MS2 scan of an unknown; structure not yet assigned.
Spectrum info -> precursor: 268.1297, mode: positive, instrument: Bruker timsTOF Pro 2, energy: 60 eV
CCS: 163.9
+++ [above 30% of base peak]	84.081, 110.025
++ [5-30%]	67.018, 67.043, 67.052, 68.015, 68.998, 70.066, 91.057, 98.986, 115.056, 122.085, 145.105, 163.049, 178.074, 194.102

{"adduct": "[M+H]+", "neutral_mass": "267.1219", "precursor_ion": "C12H18N3O4+", "fragments": "178.074 C9H10N2O2+; 122.085 C7H10N2+; 68.998 C3HO2+; 68.015 C3H2NO+", "formula": "C12H17N3O4", "rdbe": "6", "name": "2-[(2-tert-butyl-4-methyl-6-oxo-1,6-dihydropyrimidin-5-yl)formamido]acetic acid", "smiles": "Cc1nc(C(C)(C)C)[nH]c(=O)c1C(=O)NCC(=O)O"}
